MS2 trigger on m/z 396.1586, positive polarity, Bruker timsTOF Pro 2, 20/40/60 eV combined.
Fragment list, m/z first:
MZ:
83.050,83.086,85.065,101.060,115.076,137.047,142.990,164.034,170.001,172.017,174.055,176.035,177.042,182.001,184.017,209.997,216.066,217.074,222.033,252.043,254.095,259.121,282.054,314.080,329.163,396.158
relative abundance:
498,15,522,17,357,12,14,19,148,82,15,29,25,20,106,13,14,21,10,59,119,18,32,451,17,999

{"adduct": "[M+H]+", "neutral_mass": "395.1500", "precursor_ion": "C20H27ClNO5+", "fragments": "314.080 C14H17ClNO5+; 254.095 C13H17ClNO2+; 184.017 C8H7ClNO2+; 172.017 C7H7ClNO2+; 170.001 C7H5ClNO2+; 115.076 C6H11O2+; 85.065 C5H9O+; 83.050 C5H7O+", "formula": "C20H26ClNO5", "rdbe": "8", "groups": "amide; methoxy; benzene ring; aryl chloride", "smiles": "COC(C(=O)N(c1cc2c(cc1Cl)OCO2)C1CCCCC1)C1CCOC1", "name": "N-(6-chloro-1,3-dioxaindan-5-yl)-N-cyclohexyl-2-methoxy-2-(oxolan-3-yl)acetamide"}
